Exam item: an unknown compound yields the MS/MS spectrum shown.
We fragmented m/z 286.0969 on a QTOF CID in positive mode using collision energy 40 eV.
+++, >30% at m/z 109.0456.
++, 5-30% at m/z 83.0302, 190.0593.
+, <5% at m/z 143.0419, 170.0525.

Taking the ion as [M+H]+, the neutral mass is 286.0969 - 1.0073 = 285.0896 Da.
Mass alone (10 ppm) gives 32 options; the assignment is C13H11F4N3, error +2.5 ppm, RDBE 8.
So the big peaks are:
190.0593 C7H7F3N3+, loss of C6H5F
109.0456 C7H6F+, loss of C6H6F3N3; fluorobenzyl
Suggested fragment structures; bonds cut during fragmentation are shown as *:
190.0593 *CNc1nc(C)cc(C(F)(F)F)n1
109.0456 *Cc1cccc(F)c1
Taken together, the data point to N(Cc1cccc(F)c1)c1nc(C)cc(C(F)(F)F)n1 (C13H11F4N3).
